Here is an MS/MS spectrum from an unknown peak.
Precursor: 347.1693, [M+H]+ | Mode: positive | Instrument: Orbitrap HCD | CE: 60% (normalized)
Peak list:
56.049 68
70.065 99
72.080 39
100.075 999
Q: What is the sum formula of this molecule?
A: C15H21F3N4O2
Q: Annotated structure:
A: O=C(CN1CCOCC1)N1CCC(n2ccc(C(F)(F)F)n2)CC1
